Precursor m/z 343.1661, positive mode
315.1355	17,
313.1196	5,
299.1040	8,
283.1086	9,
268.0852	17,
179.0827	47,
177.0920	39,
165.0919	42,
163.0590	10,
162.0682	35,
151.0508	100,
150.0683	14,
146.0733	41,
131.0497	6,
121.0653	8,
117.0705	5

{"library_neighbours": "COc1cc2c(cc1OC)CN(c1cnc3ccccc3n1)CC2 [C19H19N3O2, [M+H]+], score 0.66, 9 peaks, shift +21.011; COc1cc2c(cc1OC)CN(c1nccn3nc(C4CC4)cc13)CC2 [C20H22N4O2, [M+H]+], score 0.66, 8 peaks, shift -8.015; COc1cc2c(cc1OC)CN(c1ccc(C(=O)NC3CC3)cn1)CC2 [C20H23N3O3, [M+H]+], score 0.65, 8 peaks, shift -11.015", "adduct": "[M+H]+", "neutral_mass": "342.1580", "formula": "C19H22N2O4", "smiles": "CCOC(=O)c1ccc(N2CCc3cc(OC)c(OC)cc3C2)nc1", "instrument": "Bruker timsTOF Pro 2", "collision_energy": "40 eV", "ccs": "189.0"}
